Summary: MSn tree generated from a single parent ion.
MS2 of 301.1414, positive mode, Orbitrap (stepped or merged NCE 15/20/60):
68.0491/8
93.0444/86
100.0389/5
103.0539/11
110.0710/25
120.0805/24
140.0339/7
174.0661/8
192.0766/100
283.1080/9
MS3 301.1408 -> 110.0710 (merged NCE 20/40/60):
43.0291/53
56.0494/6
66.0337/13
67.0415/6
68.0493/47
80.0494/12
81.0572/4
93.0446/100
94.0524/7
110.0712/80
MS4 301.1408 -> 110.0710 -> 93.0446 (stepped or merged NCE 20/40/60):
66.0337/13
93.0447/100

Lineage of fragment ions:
C14H17N6O2+ -(C9H9N3O2)-> C5H8N3+ -(H3N)-> C5H5N2+
Q: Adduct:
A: [M+H]+
Q: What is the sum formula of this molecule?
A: C14H16N6O2
Q: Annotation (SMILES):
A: O=C(CCC(=O)NN=Cc1ccc[nH]1)NN=Cc1ccc[nH]1
